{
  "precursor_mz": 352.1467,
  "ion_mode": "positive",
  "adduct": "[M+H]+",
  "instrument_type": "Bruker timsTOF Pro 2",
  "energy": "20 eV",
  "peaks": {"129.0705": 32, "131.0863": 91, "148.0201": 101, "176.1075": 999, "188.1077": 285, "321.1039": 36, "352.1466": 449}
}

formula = C20H18FN3O2
smiles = CN1C(=O)CC(CNC(=O)c2ccc(F)c(C#N)c2)C1c1ccccc1
